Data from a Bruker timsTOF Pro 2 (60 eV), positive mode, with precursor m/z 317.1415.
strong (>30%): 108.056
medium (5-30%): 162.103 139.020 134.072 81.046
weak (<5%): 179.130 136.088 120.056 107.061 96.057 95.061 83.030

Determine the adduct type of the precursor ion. [M+H]+
Give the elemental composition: C16H17FN4O2
Structure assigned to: 2-fluoro-6-hydroxy-N-[1-(pyridazin-3-yl)piperidin-4-yl]benzamide
Give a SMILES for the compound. O=C(NC1CCN(c2cccnn2)CC1)c1c(O)cccc1F
